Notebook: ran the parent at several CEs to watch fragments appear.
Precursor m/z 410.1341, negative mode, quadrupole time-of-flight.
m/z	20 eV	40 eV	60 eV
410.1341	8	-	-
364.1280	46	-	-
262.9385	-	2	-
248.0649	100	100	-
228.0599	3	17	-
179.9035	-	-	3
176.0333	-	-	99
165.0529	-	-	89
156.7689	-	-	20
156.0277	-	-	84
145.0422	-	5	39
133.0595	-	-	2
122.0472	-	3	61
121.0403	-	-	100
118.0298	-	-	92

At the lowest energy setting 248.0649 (C9H9F3N3O2-) is the base peak; at the highest, 121.0403 (C6H5N2O-) is.
Give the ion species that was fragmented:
[M+HCOO]-
Major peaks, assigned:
364.1280 C18H17F3N3O2-; 248.0649 C9H9F3N3O2-; 176.0333 C7H5F3NO-; 121.0403 C6H5N2O-; 118.0298 C7H4NO-
Which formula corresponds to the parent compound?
C18H18F3N3O2
Canonical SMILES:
O=C(NCc1ccnc(OCC(F)(F)F)c1)NC1Cc2ccccc2C1
